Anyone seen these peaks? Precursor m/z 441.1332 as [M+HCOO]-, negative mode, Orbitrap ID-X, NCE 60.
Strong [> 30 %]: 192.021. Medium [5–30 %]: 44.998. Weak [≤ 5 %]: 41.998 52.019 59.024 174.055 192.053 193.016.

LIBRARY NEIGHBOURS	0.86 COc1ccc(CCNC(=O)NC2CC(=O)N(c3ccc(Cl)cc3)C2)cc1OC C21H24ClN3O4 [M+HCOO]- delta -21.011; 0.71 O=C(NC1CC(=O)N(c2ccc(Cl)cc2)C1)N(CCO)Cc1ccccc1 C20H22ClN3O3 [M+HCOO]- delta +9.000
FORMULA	C21H21ClN4O2
PRECURSOR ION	C22H22ClN4O4-
FRAGMENTS	59.024 CH3N2O-
GROUPS	lactam; urea; benzene ring; indole; aryl chloride
SMILES	Cc1cc2cc(CNC(=O)NC3CC(=O)N(c4ccc(Cl)cc4)C3)ccc2[nH]1
